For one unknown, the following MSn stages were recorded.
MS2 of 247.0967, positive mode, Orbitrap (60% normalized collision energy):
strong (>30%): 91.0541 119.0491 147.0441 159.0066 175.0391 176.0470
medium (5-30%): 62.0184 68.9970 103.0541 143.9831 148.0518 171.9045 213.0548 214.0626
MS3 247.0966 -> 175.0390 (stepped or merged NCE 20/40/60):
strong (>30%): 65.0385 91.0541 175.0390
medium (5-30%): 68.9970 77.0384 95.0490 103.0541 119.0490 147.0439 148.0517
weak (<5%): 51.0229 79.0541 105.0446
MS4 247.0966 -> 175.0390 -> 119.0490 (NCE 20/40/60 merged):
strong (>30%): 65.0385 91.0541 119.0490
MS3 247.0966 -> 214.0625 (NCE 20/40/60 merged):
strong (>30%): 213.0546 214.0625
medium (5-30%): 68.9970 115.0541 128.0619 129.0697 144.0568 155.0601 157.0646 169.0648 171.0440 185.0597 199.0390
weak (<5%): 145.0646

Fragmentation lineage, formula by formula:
C14H15O4+ -(C4H8O)-> C10H7O3+ -(C2O2)-> C8H7O+
C14H15O4+ -(CH5O)-> C13H10O3+
{"adduct": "[M+H]+", "formula": "C14H14O4", "class": "Phenylpropanoids and polyketides > Coumarins and derivatives > Furanocoumarins", "name": "Marmesin", "smiles": "CC(C)(O)C1Cc2cc3ccc(=O)oc3cc2O1", "reported_from": "Angelica gigas, Angelica decursiva, among others"}
